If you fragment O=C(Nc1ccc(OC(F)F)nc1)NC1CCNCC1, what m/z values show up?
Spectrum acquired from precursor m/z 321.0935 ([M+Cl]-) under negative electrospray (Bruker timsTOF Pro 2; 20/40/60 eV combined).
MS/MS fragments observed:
91.0299 (2, C5H3N2-), 108.0326 (23), 119.0254 (8, C6H3N2O-), 159.0378 (96, C6H5F2N2O-), 285.1167 (100, C12H15F2N4O2-), 321.0919 (20)
CCS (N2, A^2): 246.7
